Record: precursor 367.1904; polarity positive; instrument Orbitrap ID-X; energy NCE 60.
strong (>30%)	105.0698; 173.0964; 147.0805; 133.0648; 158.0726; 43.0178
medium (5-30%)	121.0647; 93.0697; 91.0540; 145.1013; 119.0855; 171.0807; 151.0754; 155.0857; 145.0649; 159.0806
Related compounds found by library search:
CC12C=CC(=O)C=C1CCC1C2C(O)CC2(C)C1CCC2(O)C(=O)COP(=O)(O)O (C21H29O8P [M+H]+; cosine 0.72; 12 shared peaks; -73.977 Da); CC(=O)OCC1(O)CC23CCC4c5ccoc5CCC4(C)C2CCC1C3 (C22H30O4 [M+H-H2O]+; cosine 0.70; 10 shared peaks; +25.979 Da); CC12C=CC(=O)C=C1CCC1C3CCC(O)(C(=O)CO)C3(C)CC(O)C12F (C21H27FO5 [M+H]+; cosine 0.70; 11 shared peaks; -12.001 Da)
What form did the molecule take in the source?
[M+H]+
Monoisotopic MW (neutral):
366.1831
Top-ranked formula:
C23H26O4
Which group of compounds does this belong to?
Steroids and steroid derivatives / Pregnane steroids
Structure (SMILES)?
CC(=O)OCC(=O)C1=CCC2C3CCC4=CC(=O)C=CC4(C)C3=CCC12C
